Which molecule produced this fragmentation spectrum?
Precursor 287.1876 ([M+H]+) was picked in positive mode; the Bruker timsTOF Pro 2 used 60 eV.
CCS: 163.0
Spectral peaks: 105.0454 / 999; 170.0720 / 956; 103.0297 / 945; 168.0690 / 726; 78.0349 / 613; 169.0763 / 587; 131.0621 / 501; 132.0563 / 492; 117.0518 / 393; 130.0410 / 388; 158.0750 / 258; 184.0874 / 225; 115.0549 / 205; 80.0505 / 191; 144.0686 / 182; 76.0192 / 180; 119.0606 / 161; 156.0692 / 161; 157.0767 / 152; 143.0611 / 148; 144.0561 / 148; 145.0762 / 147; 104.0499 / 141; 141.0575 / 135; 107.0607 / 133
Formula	C16H22N4O
Smiles	CC1CN(C2CCN(c3cccnc3C#N)CC2)CCO1
